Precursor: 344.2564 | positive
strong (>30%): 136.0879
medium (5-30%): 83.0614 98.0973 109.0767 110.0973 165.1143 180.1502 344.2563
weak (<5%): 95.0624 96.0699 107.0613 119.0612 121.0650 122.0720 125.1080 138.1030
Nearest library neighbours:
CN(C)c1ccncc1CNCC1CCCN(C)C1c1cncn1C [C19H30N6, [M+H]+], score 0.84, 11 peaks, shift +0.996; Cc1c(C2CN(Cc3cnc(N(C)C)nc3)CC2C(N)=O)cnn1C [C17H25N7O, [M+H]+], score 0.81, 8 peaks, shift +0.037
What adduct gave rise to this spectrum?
[M+H]+
Formulas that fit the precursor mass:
C18H29N7 (+2.0 ppm), C17H34ClN5 (-3.4 ppm), C22H33NO2 (-5.8 ppm), C18H34FN3S (+9.8 ppm); 11 CHNOPSFCl formulas within 10 ppm
Anyone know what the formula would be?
C18H29N7
Main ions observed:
165.1143 C8H13N4+, 136.0879 C7H10N3+, 98.0973 C6H12N+
What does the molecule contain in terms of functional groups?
secondary amine, tertiary amine, piperidine, imidazole, pyrimidine
Output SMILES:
n1cc(CNCC2CCCN(C)C2c2cncn2C)cnc1N(C)C
Instrument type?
Bruker timsTOF Pro 2
Which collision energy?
20/40/60 eV combined
Collision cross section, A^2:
179.4
